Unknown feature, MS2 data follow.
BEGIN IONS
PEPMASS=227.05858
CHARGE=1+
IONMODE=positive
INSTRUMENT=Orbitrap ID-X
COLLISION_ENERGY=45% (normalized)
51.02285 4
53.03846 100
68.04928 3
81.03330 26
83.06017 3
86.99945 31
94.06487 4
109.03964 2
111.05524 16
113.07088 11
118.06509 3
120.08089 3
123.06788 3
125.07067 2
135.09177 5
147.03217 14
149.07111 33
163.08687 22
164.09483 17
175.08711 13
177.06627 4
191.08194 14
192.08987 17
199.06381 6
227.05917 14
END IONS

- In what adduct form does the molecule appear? [M+H]+
- Give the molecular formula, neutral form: C10H11ClN2O2
- Propose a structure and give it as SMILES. Cc1c(C)n2c(CCl)c(C)c(=O)n2c1=O
- Name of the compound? Monochlorobimane
